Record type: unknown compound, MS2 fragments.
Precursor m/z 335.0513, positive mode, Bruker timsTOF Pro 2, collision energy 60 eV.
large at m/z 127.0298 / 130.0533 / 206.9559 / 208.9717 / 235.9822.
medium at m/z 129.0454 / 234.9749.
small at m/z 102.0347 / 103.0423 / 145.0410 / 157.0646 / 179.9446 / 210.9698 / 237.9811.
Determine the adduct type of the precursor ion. [M+H]+
Neutral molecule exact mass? 334.0429
Which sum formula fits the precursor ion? C14H16BrN4O+
What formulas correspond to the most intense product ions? 235.9822 C9H7BrN3+; 208.9717 C8H6BrN2+; 206.9559 C8H4BrN2+; 130.0533 C8H6N2+; 127.0298 C8H3N2+
Which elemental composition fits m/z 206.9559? C8H4BrN2+
Lost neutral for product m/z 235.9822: C5H9NO
Identify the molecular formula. C14H15BrN4O
Count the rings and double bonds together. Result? 9
Functional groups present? amide; aniline nitrogen; pyridine; aryl bromide
Resolved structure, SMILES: O=C(CNc1ncc(Br)c2cccnc12)NCC1CC1
